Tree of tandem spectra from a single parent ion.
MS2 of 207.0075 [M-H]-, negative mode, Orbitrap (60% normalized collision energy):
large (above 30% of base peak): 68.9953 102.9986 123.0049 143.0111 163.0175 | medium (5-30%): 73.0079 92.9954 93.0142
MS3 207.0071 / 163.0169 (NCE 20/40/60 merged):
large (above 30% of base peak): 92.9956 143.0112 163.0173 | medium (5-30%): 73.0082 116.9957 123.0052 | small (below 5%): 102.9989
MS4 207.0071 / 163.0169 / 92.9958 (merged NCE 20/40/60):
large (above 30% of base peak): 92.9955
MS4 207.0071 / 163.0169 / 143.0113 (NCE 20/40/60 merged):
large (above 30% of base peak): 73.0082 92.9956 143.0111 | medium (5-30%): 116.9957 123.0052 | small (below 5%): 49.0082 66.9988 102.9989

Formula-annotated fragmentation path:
C8H3F4O2-, minus CO2 gives C7H3F4-, minus FH gives C7H2F3-
1. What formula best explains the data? C8H4F4O2
2. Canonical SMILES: O=C(O)c1ccc(F)cc1C(F)(F)F
